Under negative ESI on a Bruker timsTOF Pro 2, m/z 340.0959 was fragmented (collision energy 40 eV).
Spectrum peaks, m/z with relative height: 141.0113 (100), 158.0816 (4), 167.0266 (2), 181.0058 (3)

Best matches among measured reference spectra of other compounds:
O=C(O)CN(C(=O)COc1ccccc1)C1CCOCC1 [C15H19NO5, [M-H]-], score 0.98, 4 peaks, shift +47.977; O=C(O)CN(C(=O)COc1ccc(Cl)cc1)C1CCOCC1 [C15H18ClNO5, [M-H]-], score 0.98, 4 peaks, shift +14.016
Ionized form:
[M-H]-
Candidate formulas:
C16H20ClNO5 (+0.5 ppm), C17H24ClNS2 (-2.0 ppm), C9H17ClFN7O4 (+5.0 ppm), C14H17ClFN5O2 (-6.8 ppm); 77 CHNOPSFCl formulas within 10 ppm
Anyone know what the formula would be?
C16H20ClNO5
Can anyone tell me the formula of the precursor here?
C16H19ClNO5-
Deduced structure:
Cc1cc(Cl)ccc1OCC(=O)N(CC(=O)O)C1CCOCC1
